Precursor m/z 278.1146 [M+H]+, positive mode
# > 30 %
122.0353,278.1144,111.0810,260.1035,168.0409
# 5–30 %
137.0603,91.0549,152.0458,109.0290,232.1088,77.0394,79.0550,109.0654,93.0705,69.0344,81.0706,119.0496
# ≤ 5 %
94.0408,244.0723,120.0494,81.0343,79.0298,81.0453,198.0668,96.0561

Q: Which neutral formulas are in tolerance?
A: C10H16FN3O5 (-0.3 ppm), C14H11N7 (-1.0 ppm), C11H20FN3S2 (-3.4 ppm), C13H15N3O4 (+3.9 ppm), C7H17F2N3O6 (-4.4 ppm); 21 CHNOPSFCl formulas within 10 ppm
Q: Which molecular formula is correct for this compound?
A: C13H15N3O4
Q: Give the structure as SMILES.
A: CC(C)c1ccoc1C(=O)Nc1ccn(CC(=O)O)n1
Q: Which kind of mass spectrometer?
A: Bruker timsTOF Pro 2
Q: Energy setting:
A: stepped 20/40/60 eV
Q: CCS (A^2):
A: 167.7
